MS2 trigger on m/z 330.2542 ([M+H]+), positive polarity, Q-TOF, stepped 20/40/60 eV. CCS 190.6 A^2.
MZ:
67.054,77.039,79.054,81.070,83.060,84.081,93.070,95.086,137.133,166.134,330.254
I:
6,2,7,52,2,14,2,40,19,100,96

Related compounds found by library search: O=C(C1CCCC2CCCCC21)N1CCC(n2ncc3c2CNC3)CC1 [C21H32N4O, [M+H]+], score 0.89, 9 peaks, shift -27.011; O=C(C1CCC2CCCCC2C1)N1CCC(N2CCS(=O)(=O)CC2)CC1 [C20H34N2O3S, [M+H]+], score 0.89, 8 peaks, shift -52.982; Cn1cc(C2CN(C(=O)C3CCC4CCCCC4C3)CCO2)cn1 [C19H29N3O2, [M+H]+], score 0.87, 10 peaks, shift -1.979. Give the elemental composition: C20H31N3O. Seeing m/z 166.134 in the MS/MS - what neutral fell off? C11H16O. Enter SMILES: Cn1nccc1C1CCN(C(=O)C2CCC3CCCCC3C2)CC1.
